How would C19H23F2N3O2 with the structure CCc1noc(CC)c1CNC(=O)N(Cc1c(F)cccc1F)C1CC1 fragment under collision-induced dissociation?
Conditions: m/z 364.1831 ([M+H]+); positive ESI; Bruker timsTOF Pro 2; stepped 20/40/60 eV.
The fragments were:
{126.092 : 0.13 / 127.036 : 1.00 / 156.063 : 0.03 / 181.098 : 0.14 / 184.094 : 0.26 / 210.073 : 0.08 / 239.100 : 0.08 / 364.184 : 0.31}
Ion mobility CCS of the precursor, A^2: 182.6
